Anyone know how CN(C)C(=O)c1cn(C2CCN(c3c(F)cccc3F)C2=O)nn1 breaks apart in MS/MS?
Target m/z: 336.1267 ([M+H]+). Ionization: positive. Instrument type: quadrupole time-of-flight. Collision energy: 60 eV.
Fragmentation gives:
strong (>30%): 120.025 [C7H3FN+] 140.031 [C7H4F2N+]
medium (5-30%): 113.020 [C6H3F2+] 148.031 148.056 [C9H7FN+] 168.063 [C9H8F2N+] 196.057 [C10H8F2NO+]
Ion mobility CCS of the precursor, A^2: 176.7
